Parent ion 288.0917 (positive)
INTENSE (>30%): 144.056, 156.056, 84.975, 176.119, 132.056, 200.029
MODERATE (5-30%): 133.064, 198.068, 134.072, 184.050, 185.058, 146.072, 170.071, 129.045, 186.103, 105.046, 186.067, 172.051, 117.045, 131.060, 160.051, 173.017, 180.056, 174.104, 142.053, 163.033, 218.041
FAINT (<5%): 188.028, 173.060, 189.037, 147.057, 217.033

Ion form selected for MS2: [M+H]+
Empirical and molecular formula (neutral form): C13H13N5OS
What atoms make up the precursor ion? C13H14N5OS+
Inferred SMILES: CCCNc1ccc(C#N)cc1NC(=O)c1csnn1
Which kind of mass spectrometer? Bruker timsTOF Pro 2
Collision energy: 40 eV
CCS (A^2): 168.2
